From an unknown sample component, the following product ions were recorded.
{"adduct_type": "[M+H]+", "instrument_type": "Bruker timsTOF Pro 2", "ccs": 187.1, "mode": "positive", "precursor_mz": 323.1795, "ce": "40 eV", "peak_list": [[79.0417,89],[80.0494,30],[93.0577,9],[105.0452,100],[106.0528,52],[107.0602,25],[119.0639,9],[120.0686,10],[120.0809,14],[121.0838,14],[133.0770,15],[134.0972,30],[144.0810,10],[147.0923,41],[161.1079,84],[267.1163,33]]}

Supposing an [M+H]+ ion, M works out to 323.1795 - 1.0073 = 322.1722 Da.
formula_candidates=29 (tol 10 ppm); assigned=C17H26N2O2S; error=+2.2 ppm; rdbe=6
The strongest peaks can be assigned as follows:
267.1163 C13H19N2O2S+, loss of C4H8
161.1079 C10H13N2+, loss of C7H14O2S
147.0923 C9H11N2+, loss of C8H16O2S
106.0528 C6H6N2+, loss of C11H21O2S
105.0452 C6H5N2+, loss of C11H22O2S
80.0494 C5H6N+, loss of C12H21NO2S
79.0417 C5H5N+, loss of C12H22NO2S
Substructures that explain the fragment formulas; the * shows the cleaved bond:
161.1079 *N1CC(C)(C)C1c1ccncc1
80.0494 *c1ccncc1
79.0417 *c1ccncc1
Identification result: 4-[1-(2-cyclopentylethanesulfonyl)-3,3-dimethylazetidin-2-yl]pyridine (C17H26N2O2S) with SMILES CC1(C)CN(S(=O)(=O)CCC2CCCC2)C1c1ccncc1.
